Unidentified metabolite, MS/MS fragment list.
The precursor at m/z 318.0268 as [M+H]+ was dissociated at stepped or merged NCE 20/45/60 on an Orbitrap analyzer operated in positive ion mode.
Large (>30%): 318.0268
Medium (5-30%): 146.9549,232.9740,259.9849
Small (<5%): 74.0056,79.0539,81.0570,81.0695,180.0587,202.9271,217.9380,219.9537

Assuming [M+H]+, subtracting the adduct gives 318.0268 - 1.0073 = 317.0195 Da for the neutral.
Elemental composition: C11H16BrN3OS, -0.7 ppm, RDBE 5.
Diagnostic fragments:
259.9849 C8H11BrN3S+, loss of C3H6O
202.9271 C5H4BrN2S+, loss of C6H13NO
Fragment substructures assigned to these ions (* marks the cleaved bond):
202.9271 *c1nc(SC)ncc1Br
Hit: 4-[5-bromo-2-(methylsulfanyl)pyrimidin-4-yl]-2,6-dimethylmorpholine, C11H16BrN3OS, CSc1ncc(Br)c(N2CC(C)OC(C)C2)n1
